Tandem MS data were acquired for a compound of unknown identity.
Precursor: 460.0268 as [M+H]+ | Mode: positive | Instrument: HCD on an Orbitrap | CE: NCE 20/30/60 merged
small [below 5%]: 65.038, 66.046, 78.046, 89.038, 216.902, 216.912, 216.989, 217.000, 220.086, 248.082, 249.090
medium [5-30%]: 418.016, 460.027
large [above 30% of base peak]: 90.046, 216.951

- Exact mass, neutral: 459.0192
- For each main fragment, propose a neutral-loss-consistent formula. 418.016 C16H13IN5O+, 216.951 C7H6I+, 90.046 C7H6+, 89.038 C7H5+, 78.046 C6H6+
- Give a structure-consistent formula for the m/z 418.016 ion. C16H13IN5O+
- Neutral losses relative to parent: C2H2O (ketene) to 418.016
- Formula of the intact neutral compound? C18H14IN5O2
- To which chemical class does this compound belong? Benzimidazoles
- Which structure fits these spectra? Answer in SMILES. CC(=O)Nc1nonc1-c1nc2ccccc2n1Cc1cccc(I)c1
